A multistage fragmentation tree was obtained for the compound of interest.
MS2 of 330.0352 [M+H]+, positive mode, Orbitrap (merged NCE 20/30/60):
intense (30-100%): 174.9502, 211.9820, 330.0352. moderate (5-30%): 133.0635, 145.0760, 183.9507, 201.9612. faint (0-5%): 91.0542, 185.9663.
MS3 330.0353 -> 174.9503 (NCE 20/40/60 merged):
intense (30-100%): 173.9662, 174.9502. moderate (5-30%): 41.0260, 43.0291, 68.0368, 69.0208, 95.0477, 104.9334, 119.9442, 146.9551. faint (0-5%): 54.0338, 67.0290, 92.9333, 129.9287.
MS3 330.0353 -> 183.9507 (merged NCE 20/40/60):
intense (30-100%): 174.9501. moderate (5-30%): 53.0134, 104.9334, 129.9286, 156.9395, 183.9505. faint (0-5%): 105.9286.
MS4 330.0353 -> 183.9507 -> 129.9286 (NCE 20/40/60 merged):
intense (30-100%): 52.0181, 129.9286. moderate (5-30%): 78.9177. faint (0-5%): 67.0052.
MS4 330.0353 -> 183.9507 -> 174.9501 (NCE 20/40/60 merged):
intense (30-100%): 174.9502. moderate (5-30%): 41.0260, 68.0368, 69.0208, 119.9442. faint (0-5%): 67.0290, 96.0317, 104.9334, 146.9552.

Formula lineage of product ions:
C14H13BrN5+ -(C9H10N2)-> C5H3BrN3+ -(C2H2N2)-> C3HBrN+
1. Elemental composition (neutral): C14H12BrN5
2. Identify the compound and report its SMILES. Brc1cnc(N2CC(n3cnc4ccccc43)C2)nc1
